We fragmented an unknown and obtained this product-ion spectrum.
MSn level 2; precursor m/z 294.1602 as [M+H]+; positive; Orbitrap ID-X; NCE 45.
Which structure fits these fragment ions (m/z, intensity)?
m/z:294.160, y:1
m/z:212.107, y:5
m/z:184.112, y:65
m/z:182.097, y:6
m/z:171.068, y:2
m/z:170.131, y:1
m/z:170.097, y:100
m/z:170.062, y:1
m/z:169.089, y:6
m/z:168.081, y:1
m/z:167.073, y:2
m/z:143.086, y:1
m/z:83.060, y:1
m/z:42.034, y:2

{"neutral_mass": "293.1528", "precursor_ion": "C18H20N3O+", "fragments": "212.107 C14H14NO+, 184.112 C13H14N+, 182.097 C13H12N+, 170.097 C12H12N+, 169.089 C12H11N+", "formula": "C18H19N3O", "rdbe": "11", "class": "Organoheterocyclic compounds > Indoles and derivatives > Carbazoles", "groups": "ketone, benzene ring, indole, imidazole", "smiles": "Cc1nccn1CC1CCc2c(c3ccccc3n2C)C1=O", "name": "ondansetron"}
